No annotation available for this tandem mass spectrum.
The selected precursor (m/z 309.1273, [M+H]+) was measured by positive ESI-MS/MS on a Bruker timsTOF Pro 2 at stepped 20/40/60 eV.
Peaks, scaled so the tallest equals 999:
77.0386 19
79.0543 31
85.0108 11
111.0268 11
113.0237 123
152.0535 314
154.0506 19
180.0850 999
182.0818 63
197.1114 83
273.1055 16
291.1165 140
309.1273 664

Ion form [M+H]+; neutral M computed as 309.1273 - 1.0073 = 308.1200.
formula_candidates=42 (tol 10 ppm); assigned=C15H20N2O3S; error=+1.8 ppm; rdbe=7
Interpretation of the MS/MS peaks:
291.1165 C15H19N2O2S+, loss of water (H2O)
197.1114 C10H17N2S+, loss of C5H4O3
180.0850 C10H14NS+, loss of C5H7NO3
152.0535 C8H10NS+, loss of C7H11NO3
113.0237 C5H5O3+, loss of C10H16N2S
Compound: 2-{[3-(4,5,6,7-tetrahydro-1,3-benzothiazol-2-yl)propyl]carbamoyl}cyclopropane-1-carboxylic acid. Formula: C15H20N2O3S. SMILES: O=C(O)C1CC1C(=O)NCCCc1nc2c(s1)CCCC2.
